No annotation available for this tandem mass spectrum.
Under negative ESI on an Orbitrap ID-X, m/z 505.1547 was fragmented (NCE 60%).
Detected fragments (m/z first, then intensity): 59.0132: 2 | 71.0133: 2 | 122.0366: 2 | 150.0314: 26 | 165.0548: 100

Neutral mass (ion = [M+HCOO]-): 505.1547 - 44.9982 = 460.1565 Da.
144 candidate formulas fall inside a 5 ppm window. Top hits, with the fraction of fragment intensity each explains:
C19H31F3O5S2 0.0 ppm, 100%
C13H25FN6O11 -0.1 ppm, 100%
C17H20N10O6 -0.5 ppm, 100%
C20H28O12 -3.4 ppm, 100%
Result: C20H28O12 (-3.4 ppm, RDBE 7). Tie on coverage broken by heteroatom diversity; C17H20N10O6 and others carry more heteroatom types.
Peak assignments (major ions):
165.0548 C9H9O3-, loss of C12H20O11
150.0314 C8H6O3-, loss of C13H23O11
Q: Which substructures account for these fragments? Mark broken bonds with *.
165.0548 *Oc1cc(OC)ccc1C(C)=O
Taken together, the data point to Paeonolide (C20H28O12; COc1ccc(C(C)=O)c(OC2OC(COC3OCC(O)C(O)C3O)C(O)C(O)C2O)c1).
